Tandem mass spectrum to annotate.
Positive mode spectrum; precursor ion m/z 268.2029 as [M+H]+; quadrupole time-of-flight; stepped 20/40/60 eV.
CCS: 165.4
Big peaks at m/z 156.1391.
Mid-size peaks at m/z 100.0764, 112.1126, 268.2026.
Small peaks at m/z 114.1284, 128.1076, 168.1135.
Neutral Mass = 267.1947
Precursor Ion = C14H26N3O2+
Fragments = 156.1391 C9H18NO+; 112.1126 C7H14N+; 100.0764 C5H10NO+
Formula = C14H25N3O2
Rdbe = 4
Groups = tertiary amine
Smiles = CCCc1nc(CN2CCCOC(C(C)C)C2)no1
